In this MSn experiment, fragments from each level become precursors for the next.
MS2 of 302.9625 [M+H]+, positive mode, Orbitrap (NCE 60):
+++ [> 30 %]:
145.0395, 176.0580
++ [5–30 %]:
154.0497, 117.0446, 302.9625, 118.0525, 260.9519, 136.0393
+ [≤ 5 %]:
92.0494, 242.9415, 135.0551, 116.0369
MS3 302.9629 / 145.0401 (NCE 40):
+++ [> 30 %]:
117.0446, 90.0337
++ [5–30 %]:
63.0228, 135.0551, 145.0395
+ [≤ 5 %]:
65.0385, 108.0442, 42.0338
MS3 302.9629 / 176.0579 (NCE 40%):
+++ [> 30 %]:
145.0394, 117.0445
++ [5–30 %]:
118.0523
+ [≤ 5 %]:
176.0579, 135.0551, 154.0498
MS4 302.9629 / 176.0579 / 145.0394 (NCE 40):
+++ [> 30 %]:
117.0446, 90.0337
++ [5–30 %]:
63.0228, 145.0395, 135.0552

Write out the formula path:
C9H8IN2O2+, minus CH3IO gives C8H5N2O+
C9H8IN2O2+, minus I gives C9H8N2O2+, minus CH3O gives C8H5N2O+
1. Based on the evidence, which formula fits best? C9H7IN2O2
2. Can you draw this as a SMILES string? COC(=O)c1ccc2ncc(I)n2c1
